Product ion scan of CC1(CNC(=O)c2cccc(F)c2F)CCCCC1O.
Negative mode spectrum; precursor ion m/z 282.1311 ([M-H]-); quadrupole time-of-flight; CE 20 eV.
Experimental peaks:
111.0821 901 C7H11O-
113.0207 436 C6H3F2-
168.1030 999 C9H14NO2-
282.1320 929 C15H18F2NO2-
Collision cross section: 165.7
